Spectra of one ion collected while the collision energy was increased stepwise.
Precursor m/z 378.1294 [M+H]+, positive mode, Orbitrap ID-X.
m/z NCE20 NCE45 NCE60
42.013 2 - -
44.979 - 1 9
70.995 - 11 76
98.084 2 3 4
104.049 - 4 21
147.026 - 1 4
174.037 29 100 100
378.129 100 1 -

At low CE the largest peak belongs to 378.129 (C18H24N3O2S2+); by high CE, 174.037 (C10H8NS+) is largest.
1. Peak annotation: 174.037 C10H8NS+
2. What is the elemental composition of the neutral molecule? C18H23N3O2S2
3. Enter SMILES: O=S(=O)(C1CC1)N1CCCN(Cc2csc(-c3ccccc3)n2)CC1
